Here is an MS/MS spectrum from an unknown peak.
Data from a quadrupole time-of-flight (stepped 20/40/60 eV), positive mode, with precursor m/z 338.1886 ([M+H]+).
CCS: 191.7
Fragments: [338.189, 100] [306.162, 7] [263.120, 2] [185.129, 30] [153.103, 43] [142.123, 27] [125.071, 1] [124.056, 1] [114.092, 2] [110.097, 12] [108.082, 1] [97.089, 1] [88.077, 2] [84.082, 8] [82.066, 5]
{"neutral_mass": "337.1802", "fragments": "185.129 C9H17N2O2+; 153.103 C8H13N2O+; 142.123 C8H16NO+; 110.097 C7H12N+; 84.082 C5H10N+", "diagnostic_ions": "84.082 = tetrahydropyridinium (piperidine type)", "formula": "C17H24FN3O3", "rdbe": "7", "smiles": "COCCN1CCCC(NC(=O)C(=O)Nc2cc(C)ccc2F)C1"}
